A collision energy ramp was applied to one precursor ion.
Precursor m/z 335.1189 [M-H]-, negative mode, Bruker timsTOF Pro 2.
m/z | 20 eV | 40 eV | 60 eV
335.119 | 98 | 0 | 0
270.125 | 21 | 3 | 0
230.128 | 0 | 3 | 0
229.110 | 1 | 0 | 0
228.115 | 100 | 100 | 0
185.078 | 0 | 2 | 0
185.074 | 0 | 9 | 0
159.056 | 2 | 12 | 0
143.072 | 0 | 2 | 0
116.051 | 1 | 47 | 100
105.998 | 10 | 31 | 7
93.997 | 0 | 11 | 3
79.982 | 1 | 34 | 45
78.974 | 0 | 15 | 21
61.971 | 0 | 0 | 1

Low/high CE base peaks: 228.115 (C13H14N3O-) / 116.051 (C8H6N-).
Formula: C15H20N4O3S
Smiles: NS(=O)(=O)CCN1CCN(C(=O)c2cc3ccccc3[nH]2)CC1
